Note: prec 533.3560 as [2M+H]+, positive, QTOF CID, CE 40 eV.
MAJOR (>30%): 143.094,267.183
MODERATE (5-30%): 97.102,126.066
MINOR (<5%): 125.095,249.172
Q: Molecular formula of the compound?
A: C13H22N4O2
Q: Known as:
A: N-[3-(5-oxo-2,5-dihydro-1H-1,2,4-triazol-3-yl)propyl]cycloheptanecarboxamide
Q: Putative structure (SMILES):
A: O=C(NCCCc1nc(=O)[nH][nH]1)C1CCCCCC1
